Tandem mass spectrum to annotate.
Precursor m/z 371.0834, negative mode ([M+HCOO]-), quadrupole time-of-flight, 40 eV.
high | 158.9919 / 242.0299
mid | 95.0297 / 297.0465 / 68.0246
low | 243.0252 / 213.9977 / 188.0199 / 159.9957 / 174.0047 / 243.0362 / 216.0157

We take [M+HCOO]-, so the intact neutral weighs 371.0834 - 44.9982 = 326.0852 Da.
Got 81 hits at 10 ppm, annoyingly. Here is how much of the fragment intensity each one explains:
C11H9F3N8O +0.2 ppm, 100%
C13H15FN4O3S +0.9 ppm, 100%
C11H17F3N4S2 +1.6 ppm, 100%
C13H13ClF2N6 -1.9 ppm, 99%
C9H14N10S2 +2.3 ppm, 100%
Product-ion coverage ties C13H15FN4O3S with C9H14N10S2; formula assigned as C13H15FN4O3S (+0.9 ppm, RDBE 8).
Fragment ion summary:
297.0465 C11H10FN4O3S-, loss of C3H6O2 (methyl acetate or propionic acid)
242.0299 C10H9FNO3S-, loss of C4H7N3O2
158.9919 C6H4FO2S-, loss of C8H12N4O3
95.0297 C6H4F-, loss of C8H12N4O5S
68.0246 C2H2N3-, loss of C12H14FNO5S
Our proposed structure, O=S(=O)(c1ccc(F)cc1)N1CCC(O)(Cn2ccnn2)C1, matches the formula C13H15FN4O3S.
